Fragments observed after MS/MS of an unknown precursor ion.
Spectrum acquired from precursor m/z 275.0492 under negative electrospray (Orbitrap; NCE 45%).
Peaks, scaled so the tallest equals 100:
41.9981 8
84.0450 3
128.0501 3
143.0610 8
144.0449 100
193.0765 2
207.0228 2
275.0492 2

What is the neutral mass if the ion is [M-H]-? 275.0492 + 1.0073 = 276.0565 Da.
Mass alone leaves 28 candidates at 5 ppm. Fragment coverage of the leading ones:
C13H12N2O3S -1.4 ppm, 100%
C7H13N6O2PS +2.3 ppm, 99%
C6H18ClN4O2PS -4.3 ppm, 100%
Result: C13H12N2O3S (-1.4 ppm, RDBE 9). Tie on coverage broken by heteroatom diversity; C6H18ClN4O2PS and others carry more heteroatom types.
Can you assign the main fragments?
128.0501 C9H6N-, loss of C4H5NO3S
84.0450 C4H6NO-, loss of C9H5NO2S
41.9981 CNO-, loss of C12H11NO2S; cyanate
Substructure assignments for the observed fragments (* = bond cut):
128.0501 *c1cccc2ncccc12
84.0450 *NC(=O)C1CC1
Everything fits O=C(NS(=O)(=O)c1cccc2ncccc12)C1CC1, a C13H12N2O3S molecule.
